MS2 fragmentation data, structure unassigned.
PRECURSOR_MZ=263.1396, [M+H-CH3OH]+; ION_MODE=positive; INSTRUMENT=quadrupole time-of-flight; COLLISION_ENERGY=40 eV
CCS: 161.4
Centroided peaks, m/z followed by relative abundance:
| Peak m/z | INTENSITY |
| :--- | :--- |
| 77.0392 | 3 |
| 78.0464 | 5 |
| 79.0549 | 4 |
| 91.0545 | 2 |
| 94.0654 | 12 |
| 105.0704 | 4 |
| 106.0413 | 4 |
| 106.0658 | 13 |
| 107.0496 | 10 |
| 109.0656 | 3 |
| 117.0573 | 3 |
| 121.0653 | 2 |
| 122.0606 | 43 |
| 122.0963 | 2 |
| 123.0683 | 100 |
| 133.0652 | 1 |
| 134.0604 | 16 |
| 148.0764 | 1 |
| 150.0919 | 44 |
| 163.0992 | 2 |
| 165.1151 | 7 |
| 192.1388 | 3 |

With [M+H-CH3OH]+ as the ion type, we get M = 263.1396 + 31.0189 = 294.1585.
21 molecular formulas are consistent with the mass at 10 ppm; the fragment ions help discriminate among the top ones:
C15H22N2O4 +2.0 ppm, 100%
C9H23N6O3P +5.5 ppm, 93%
C8H19FN8O3 +7.2 ppm, 99%
Record: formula C15H22N2O4; mass accuracy +2.0 ppm; RDBE 6; chosen by fragment support.
Diagnostic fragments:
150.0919 C9H12NO+, loss of C5H7NO2
134.0604 C8H8NO+, loss of C6H11NO2
123.0683 C7H9NO+, loss of C7H10NO2
122.0606 C7H8NO+, loss of C7H11NO2
106.0658 C7H8N+, loss of C7H11NO3
Solution: 1-(3,5-dimethylfuran-2-carbonyl)-2-(methoxymethyl)-N-methylpyrrolidine-2-carboxamide (C15H22N2O4), SMILES CNC(=O)C1(COC)CCCN1C(=O)c1oc(C)cc1C.
The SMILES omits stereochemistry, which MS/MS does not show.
